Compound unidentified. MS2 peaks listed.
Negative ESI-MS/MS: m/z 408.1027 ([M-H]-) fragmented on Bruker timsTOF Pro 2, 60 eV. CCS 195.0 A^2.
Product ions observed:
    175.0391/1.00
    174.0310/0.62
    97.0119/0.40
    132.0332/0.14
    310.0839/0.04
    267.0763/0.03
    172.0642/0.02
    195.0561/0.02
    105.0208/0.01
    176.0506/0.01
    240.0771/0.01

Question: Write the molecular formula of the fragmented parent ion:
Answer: C21H18N3O4S-
Question: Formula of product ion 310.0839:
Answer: C16H12N3O4-
Question: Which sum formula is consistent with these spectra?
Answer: C21H19N3O4S
Question: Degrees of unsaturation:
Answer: 14
Question: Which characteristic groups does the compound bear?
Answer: ester; aniline nitrogen; benzene ring; thiophene; pyrimidine
Question: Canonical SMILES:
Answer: CC1=C(C(=O)OCc2ccccc2)C(c2ccc(C)s2)c2c([nH]c(=O)[nH]c2=O)N1
